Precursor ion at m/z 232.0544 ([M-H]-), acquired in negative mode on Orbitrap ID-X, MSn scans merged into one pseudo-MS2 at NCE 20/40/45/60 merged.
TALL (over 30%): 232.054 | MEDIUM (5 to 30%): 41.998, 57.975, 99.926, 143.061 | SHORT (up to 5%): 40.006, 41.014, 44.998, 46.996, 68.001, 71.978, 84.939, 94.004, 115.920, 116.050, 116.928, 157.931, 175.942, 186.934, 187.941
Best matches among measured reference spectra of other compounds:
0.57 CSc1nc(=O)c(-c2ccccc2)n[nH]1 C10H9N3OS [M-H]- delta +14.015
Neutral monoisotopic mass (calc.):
233.0623
Formula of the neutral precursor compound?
C11H11N3OS
Fragment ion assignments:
41.998 CNO-
Substance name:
6-Benzyl-3-(methylsulfanyl)-1,2,4-triazin-5(2H)-one
What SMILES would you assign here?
CSc1nc(=O)c(Cc2ccccc2)n[nH]1
